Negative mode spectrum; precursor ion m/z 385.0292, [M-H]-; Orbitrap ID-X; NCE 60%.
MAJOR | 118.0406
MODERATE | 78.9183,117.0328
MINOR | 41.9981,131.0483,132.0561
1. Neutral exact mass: 386.0378
2. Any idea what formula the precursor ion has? C17H14BrN4O2-
3. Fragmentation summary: 118.0406 C6H4N3-; 117.0328 C6H3N3-; 78.9183 Br-
4. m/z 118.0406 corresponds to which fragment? C6H4N3-
5. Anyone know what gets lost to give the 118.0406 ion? C11H10BrNO2
6. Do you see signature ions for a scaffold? 78.9183 = bromide, 41.9981 = cyanate
7. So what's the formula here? C17H15BrN4O2
8. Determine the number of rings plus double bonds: 12
9. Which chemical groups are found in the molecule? amide; benzene ring; pyridine; morpholine; imidazole; aryl bromide
10. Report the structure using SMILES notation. O=C(c1ccc2[nH]cnc2n1)N1CCOC(c2ccc(Br)cc2)C1
11. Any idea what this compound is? 2-(4-bromophenyl)-4-{3H-imidazo[4,5-b]pyridine-5-carbonyl}morpholine
